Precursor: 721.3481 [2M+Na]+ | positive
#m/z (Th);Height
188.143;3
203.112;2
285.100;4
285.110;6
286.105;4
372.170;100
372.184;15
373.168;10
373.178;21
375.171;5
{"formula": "C18H24FN3O3", "fragments": "372.170 C18H24FN3NaO3+", "smiles": "CN(Cc1ncc(-c2ccccc2F)o1)CC(O)CN1CCOCC1", "name": "1-({[5-(2-fluorophenyl)-1,3-oxazol-2-yl]methyl}(methyl)amino)-3-(morpholin-4-yl)propan-2-ol", "instrument": "Bruker timsTOF Pro 2", "collision_energy": "60 eV", "ccs": "272.6"}
